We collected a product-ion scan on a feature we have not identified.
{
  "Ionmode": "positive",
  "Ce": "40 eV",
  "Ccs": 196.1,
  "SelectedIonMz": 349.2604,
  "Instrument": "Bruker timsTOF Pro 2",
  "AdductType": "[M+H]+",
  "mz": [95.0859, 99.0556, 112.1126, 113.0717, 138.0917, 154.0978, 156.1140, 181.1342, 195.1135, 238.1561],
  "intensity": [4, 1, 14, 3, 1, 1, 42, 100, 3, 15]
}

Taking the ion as [M+H]+, the neutral mass is 349.2604 - 1.0073 = 348.2531 Da.
Accurate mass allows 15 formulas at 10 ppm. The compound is C19H32N4O2 (+1.7 ppm, 6 rings plus double bonds).
Top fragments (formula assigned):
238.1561 C12H20N3O2+, loss of C7H13N
181.1342 C10H17N2O+, loss of C9H16N2O
156.1140 C7H14N3O+, loss of C12H19NO
112.1126 C7H14N+, loss of C12H19N3O2
95.0859 C7H11+, loss of C12H22N4O2
The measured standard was N-[2-(4-cyclobutanecarbonylpiperazin-1-yl)ethyl]-octahydrocyclopenta[c]pyrrole-2-carboxamide (C19H32N4O2), SMILES O=C(NCCN1CCN(C(=O)C2CCC2)CC1)N1CC2CCCC2C1.
